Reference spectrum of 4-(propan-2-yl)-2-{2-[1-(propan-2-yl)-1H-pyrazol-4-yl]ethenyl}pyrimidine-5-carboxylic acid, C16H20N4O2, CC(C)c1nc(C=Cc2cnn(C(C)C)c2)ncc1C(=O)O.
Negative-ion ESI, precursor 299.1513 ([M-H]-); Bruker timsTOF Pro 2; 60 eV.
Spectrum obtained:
89.015 14 C5HN2-
91.031 27 C5H3N2-
93.047 6 C5H5N2-
107.062 6 C6H7N2-
116.024 33
117.045 15 C7H5N2-
118.040 20
142.040 13
156.056 6
158.071 8
169.054 9 C9H5N4-
170.073 5
183.068 100
185.083 31
197.085 8 C11H9N4-
227.131 6 C13H15N4-
Ion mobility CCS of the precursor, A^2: 190.4
